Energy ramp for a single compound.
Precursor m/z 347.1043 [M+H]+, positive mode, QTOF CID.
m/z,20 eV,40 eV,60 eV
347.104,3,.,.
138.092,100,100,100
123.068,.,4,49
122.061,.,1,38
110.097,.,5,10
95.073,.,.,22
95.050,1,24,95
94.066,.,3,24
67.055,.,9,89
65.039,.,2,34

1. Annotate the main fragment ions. 123.068 C7H9NO+, 122.061 C7H8NO+, 95.073 C6H9N+, 95.050 C6H7O+, 67.055 C5H7+
2. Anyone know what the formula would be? C15H17F3N2O2S
3. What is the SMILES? O=C(C#CC(C)C)NCCN=S(=O)(c1ccccc1)C(F)(F)F
